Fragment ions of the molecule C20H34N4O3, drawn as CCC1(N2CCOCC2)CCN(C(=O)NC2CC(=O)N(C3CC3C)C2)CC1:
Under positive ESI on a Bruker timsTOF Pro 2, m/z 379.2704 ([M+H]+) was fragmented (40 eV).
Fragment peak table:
138.0916 : 1000 "C8H12NO+" | 110.0968 : 315 "C7H12N+" | 155.1182 : 262 "C8H15N2O+" | 88.0762 : 153 "C4H10NO+" | 96.0449 : 120 "C5H6NO+" | 96.0814 : 93 "C6H10N+" | 112.1124 : 84 "C7H14N+" | 84.0448 : 66 "C4H6NO+" | 179.1182 : 60 "C10H15N2O+" | 95.0859 : 42 "C7H11+" | 181.0975 : 41 "C9H13N2O2+" | 100.0762 : 33 "C5H10NO+"
CCS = 184.1
